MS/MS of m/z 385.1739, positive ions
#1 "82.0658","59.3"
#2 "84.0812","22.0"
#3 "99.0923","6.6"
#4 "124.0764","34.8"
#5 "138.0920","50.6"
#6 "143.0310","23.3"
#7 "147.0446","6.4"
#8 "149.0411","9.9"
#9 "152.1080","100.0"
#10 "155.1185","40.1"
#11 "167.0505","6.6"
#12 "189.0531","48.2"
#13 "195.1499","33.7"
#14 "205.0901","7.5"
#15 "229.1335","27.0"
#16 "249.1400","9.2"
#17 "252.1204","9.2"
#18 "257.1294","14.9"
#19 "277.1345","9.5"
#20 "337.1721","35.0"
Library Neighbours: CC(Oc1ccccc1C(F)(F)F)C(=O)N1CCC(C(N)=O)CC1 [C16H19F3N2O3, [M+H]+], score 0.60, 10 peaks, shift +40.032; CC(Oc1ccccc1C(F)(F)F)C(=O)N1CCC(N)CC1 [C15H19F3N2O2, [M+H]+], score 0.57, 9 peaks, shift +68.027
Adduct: [M+H]+
Neutral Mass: 384.1661
Formula: C19H23F3N2O3
Smiles: c1cccc(C(F)(F)F)c1OC(C)C(=O)N1CCC(NC(=O)C2CC2)CC1
Instrument: Bruker timsTOF Pro 2
Collision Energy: 40 eV
Ccs: 185.2
